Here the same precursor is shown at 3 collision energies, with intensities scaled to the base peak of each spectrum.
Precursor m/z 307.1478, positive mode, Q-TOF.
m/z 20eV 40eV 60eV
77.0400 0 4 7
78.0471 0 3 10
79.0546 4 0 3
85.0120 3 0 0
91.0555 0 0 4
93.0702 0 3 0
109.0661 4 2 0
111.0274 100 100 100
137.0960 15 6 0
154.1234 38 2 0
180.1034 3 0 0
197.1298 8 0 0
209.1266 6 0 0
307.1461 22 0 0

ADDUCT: [M+H]+
FORMULA: C16H22N2O2S
SMILES: Cc1ccc(CNC(=O)NC2C3CCOC3C23CCC3)s1
